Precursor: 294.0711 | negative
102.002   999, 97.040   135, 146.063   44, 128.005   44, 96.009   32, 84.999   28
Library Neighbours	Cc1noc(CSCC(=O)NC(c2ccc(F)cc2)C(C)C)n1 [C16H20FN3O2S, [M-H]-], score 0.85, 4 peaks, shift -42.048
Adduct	[M-H]-
Formula	C13H14FN3O2S
Fragments	128.005 C4H4N2OS-; 102.002 C3H4NOS-; 97.040 C4H5N2O-
Smiles	O=C(CSCc1nc(C)no1)NCc1ccccc1F
Instrument	Bruker timsTOF Pro 2
Collision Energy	20 eV
Ccs	162.3
